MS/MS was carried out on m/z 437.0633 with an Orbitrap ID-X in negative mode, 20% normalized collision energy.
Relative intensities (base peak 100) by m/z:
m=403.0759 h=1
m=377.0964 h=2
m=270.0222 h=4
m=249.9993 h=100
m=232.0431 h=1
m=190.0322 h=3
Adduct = [M-H]-
Formula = C22H18N2O4S2
Fragments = 270.0222 C14H8NO3S-; 249.9993 C11H8NO2S2-
Smiles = COc1ccc(C2c3sc(=O)[nH]c3SC3C(=O)N(c4ccc(C)cc4)C(=O)C32)cc1
